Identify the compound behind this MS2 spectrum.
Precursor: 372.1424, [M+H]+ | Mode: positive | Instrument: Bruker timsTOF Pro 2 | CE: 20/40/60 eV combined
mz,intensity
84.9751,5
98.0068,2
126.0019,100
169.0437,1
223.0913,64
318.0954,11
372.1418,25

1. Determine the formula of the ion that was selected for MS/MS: C16H26N3O3S2+
2. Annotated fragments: 318.0954 C12H20N3O3S2+, 223.0913 C11H15N2OS+, 126.0019 C5H4NOS+
3. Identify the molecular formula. C16H25N3O3S2
4. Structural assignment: Cc1nscc1C(=O)N1CCCC(N(C2CCC2)S(C)(=O)=O)CC1
